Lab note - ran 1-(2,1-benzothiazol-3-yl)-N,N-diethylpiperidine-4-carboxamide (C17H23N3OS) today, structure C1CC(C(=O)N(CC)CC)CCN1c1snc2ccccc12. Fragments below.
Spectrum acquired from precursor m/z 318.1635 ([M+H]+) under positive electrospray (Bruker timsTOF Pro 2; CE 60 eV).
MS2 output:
{"peaks": [[136.0225,100],[163.0330,100],[72.0447,49],[168.1392,33],[117.0455,32],[100.0763,28],[109.0118,22],[135.0144,21],[129.0455,19],[149.0301,19],[131.0607,17],[112.1125,15]]}
CCS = 175.8
